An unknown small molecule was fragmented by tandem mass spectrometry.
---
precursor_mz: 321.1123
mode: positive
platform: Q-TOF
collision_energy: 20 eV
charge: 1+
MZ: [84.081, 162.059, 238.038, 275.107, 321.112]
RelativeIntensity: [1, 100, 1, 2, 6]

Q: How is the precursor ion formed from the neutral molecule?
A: [M+H]+
Q: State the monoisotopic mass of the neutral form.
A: 320.1042
Q: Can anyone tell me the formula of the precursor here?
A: C12H21N2O6S+
Q: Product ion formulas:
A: 162.059 C6H12NO2S+
Q: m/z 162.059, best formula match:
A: C6H12NO2S+
Q: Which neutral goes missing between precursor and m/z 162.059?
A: C6H9NO4
Q: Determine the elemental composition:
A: C12H20N2O6S
Q: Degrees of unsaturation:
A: 4
Q: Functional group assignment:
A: carboxylic acid; amide; sulfonamide; piperidine; morpholine
Q: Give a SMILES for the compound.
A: CS(=O)(=O)N1CCCCC1C(=O)N1CCOC(C(=O)O)C1
Q: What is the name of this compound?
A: 4-(1-methanesulfonylpiperidine-2-carbonyl)morpholine-2-carboxylic acid
